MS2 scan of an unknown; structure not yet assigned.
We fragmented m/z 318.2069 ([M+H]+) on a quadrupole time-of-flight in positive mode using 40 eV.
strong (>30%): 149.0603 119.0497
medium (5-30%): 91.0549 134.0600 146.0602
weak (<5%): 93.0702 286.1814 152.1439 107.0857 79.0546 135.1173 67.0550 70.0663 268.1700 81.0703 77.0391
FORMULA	C19H27NO3
SMILES	COCc1ccccc1C(=O)N1CCCC1C1CCCCC1O
